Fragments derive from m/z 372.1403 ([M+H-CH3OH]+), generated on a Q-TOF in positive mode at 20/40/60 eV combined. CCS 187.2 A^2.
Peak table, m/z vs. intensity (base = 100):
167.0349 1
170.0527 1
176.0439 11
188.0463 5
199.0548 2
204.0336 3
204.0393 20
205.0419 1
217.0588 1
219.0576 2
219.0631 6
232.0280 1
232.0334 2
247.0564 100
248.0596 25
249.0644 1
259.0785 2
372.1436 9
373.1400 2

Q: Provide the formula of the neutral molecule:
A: C22H23F2NO4
Q: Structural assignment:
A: COC(=O)C(C)CN(C(=O)c1ccc(-c2ccc(OC)cc2F)cc1F)C1CC1
Q: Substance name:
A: methyl 3-(N-cyclopropyl-1-{2',3-difluoro-4'-methoxy-[1,1'-biphenyl]-4-yl}formamido)-2-methylpropanoate
